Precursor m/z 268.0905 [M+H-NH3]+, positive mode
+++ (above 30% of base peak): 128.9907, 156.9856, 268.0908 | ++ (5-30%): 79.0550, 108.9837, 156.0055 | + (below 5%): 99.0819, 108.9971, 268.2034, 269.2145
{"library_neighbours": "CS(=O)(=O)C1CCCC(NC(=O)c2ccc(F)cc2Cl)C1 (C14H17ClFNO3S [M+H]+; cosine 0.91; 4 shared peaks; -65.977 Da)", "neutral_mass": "284.1092", "candidate_formulas": "C14H18ClFN2O (+2.1 ppm), C13H18FN2O2P (+2.7 ppm), C11H16N4O5 (-8.1 ppm); 30 CHNOPSFCl formulas within 10 ppm", "formula": "C14H18ClFN2O", "smiles": "NCC(NC(=O)c1ccc(F)cc1Cl)C1CCCC1", "name": "N-(2-amino-1-cyclopentylethyl)-2-chloro-4-fluorobenzamide", "instrument": "Bruker timsTOF Pro 2", "collision_energy": "stepped 20/40/60 eV", "ccs": "154.8"}
